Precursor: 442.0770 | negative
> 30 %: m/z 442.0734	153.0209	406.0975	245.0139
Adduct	[M+Cl]-
Neutral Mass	407.1070
Formula	C19H22ClN3O3S
Rdbe	10
Smiles	O=C(NCCCc1ccccc1)Nc1ccc(Cl)c(N2CCCS2(=O)=O)c1
Instrument	Orbitrap ID-X
Collision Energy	merged NCE 15/20/60
